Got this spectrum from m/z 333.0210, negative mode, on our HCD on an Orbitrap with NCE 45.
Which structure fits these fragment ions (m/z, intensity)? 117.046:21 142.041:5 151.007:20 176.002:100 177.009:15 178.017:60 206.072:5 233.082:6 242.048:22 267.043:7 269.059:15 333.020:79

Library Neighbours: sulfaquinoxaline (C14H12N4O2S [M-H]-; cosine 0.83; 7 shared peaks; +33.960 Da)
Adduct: [M-H]-
Candidate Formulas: C9H12Cl2N8S (0.0 ppm), C17H9F3O2S (+2.2 ppm), C14H11ClN4O2S (-2.5 ppm); 56 CHNOPSFCl formulas within 5 ppm
Formula: C14H11ClN4O2S
Class: Benzene and substituted derivatives / Benzenesulfonamides
Smiles: Nc1ccc(S(=O)(=O)Nc2cnc3c(Cl)cccc3n2)cc1
Name: Chlorsulfaquinoxaline
